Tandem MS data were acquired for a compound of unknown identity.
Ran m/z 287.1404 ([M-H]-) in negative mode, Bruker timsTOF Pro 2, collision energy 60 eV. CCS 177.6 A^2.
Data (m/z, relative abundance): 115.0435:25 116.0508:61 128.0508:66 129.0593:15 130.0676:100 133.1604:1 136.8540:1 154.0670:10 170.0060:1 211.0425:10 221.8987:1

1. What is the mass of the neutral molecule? 288.1474
2. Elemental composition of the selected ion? C16H19N2O3-
3. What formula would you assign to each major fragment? 130.0676 C9H8N-, 129.0593 C9H7N-, 128.0508 C9H6N-, 116.0508 C8H6N-, 115.0435 C8H5N-
4. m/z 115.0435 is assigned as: C8H5N-
5. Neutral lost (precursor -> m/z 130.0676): C7H11NO3
6. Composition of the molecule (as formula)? C16H20N2O3
7. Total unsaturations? 8
8. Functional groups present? carboxylic acid, amide, benzene ring, indole
9. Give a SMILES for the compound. CCCC(C)(NC(=O)c1cn(C)c2ccccc12)C(=O)O
10. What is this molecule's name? 2-methyl-2-[(1-methyl-1H-indol-3-yl)formamido]pentanoic acid
